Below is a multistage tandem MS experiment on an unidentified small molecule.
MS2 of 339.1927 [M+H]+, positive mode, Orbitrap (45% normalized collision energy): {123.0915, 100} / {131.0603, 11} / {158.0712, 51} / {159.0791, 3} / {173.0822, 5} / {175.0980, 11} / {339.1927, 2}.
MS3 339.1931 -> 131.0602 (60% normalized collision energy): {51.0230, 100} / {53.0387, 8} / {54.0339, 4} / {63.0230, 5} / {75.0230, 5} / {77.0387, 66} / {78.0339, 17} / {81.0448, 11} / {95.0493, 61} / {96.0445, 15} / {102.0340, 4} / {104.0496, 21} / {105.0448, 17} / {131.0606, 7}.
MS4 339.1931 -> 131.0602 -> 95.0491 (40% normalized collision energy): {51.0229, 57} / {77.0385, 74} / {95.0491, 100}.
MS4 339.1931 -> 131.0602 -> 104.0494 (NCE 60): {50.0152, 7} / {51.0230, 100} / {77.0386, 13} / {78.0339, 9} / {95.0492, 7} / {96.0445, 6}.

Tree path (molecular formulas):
C18H23N6O+ -(C10H16N4O)-> C8H7N2+ -(CHN)-> C7H6N+
Formula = C18H22N6O
Smiles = Cc1nn(C)c(C)c1CCC(=O)NCc1ccc(-n2ccnc2)nc1
